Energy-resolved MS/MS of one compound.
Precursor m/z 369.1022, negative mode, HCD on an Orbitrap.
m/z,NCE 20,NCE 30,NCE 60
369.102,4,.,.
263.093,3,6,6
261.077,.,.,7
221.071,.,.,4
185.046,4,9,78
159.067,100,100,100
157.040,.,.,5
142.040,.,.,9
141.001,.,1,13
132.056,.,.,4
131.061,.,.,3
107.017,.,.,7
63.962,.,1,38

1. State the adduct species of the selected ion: [M-H]-
2. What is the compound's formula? C18H18N4O3S
3. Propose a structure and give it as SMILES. CC(C)S(=O)(=O)c1ccccc1C(=O)Nc1cccc(-c2ncn[nH]2)c1
